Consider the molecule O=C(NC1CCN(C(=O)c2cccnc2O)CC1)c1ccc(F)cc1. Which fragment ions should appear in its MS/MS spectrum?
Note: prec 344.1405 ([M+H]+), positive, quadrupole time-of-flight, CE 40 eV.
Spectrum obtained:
84.0812	18	C5H10N+
94.0293	14
122.0247	100
206.0977	3	C12H13FNO+
223.1246	11	C12H16FN2O+
